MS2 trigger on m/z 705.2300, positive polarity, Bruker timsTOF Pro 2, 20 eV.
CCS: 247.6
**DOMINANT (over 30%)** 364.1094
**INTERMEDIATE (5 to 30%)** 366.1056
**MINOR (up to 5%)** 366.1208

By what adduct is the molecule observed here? [2M+Na]+. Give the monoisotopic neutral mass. 341.1198. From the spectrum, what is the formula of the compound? C18H19N3O2S. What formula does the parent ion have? C36H38N6NaO4S2+.
